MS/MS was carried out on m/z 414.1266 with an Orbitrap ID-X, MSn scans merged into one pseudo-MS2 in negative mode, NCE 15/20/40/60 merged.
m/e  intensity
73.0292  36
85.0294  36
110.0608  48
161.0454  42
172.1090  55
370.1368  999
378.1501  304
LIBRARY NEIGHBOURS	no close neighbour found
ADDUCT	[M+Cl]-
FORMULA	C14H25N3O9
FRAGMENTS	378.1501 C14H24N3O9-, 172.1090 C7H14N3O2-, 161.0454 C6H9O5-, 110.0608 C6H8NO-, 85.0294 C4H5O2-
GROUPS	carboxylic acid, alcohol, primary amine
SMILES	CC1OC(OC2C(O)C(O)C(O)C(O)C2O)C(N)CC1N=C(N)C(=O)O
NAME	Kasuminl
MAIN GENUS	Streptomyces
